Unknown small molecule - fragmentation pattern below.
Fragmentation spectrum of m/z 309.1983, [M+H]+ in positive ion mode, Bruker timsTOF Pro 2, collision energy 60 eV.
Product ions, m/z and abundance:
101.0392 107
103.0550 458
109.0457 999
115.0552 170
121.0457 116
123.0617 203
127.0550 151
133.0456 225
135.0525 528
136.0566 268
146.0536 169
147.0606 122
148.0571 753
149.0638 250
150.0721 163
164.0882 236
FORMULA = C17H25FN2O2
SMILES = CC(C)C(C)NC(=O)CN1CCOC(c2cccc(F)c2)C1
